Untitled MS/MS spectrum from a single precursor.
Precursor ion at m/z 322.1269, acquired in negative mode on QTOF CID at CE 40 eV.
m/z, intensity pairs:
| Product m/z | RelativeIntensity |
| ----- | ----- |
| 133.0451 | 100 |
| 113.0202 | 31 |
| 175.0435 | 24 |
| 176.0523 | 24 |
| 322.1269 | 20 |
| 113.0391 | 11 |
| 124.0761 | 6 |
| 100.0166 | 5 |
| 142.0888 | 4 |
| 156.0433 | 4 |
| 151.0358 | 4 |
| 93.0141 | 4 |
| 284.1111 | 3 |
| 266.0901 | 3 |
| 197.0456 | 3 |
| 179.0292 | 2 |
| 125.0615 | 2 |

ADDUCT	[M-H]-
FORMULA	C17H19F2NO3
SMILES	O=C(O)C1CCC(NC(=O)C2CC2c2cccc(F)c2F)CC1
